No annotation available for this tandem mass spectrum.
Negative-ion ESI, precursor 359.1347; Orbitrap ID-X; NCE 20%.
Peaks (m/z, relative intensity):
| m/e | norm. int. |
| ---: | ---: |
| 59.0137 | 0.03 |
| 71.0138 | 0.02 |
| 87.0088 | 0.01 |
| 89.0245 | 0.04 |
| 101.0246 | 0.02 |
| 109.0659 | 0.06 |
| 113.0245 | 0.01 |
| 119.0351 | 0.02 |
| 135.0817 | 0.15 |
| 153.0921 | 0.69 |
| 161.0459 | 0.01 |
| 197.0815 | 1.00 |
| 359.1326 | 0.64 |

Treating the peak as [M-H]- leaves a neutral of 359.1347 + 1.0073 = 360.1420 Da.
Note: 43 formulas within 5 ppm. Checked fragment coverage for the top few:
C16H24O9 -0.2 ppm, 100%
C17H28O4S2 -2.6 ppm, 100%
C17H20N4O5 -3.9 ppm, 100%
Equal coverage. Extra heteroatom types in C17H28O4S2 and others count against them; C16H24O9 stands (-0.2 ppm, RDBE 5).
Here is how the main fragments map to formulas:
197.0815 C10H13O4-, loss of an anhydrohexose (C6H10O5)
153.0921 C9H13O2-, loss of C7H10O7
135.0817 C9H11O-, loss of C7H12O8
109.0659 C7H9O-, loss of C9H14O8
89.0245 C3H5O3-, loss of C13H18O6
Fragment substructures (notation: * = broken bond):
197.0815 *OC1OC=C(C(=O)O)C2CCC(C)C12
135.0817 *C1=COC(*)C2C(C)CCC12
Structure: CC1CCC2C(C(=O)O)=COC(OC3OC(CO)C(O)C(O)C3O)C12 (C16H24O9).
NP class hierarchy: Terpenoids > Monoterpenoids
What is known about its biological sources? Argylia radiata, Nepeta cataria, Pedicularis verticillata, Pedicularis kansuensis, among others
